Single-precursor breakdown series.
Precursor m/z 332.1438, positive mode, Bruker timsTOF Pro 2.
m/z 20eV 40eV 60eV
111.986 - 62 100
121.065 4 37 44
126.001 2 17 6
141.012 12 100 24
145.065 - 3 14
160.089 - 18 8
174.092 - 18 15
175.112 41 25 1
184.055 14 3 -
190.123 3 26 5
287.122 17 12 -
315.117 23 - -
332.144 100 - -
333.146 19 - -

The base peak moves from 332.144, C17H22N3O2S+, at the lowest energy to 111.986, C4H2NOS+, at the highest.
Ionized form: [M+H]+. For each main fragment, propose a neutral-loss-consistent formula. 315.117 C17H19N2O2S+, 287.122 C16H19N2OS+, 190.123 C12H16NO+, 184.055 C7H10N3OS+, 175.112 C12H15O+, 174.092 C11H12NO+, 145.065 C10H9O+, 141.012 C5H5N2OS+. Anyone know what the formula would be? C17H21N3O2S. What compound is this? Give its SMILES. COc1ccc(C2CC(C)N(C(=O)c3csc(CN)n3)C2)cc1. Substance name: 1-{4-[4-(4-methoxyphenyl)-2-methylpyrrolidine-1-carbonyl]-1,3-thiazol-2-yl}methanamine.
